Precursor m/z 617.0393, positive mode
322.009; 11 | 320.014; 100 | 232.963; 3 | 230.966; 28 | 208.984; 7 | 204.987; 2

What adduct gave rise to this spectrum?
[2M+Na]+
State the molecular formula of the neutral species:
C11H11N3O3S2
Precursor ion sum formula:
C22H22N6NaO6S4+
Inferred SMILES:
CCOC(=O)NC(=O)CSc1ncnc2ccsc12
Instrument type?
Bruker timsTOF Pro 2
CE:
20/40/60 eV combined
CCS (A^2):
250.9
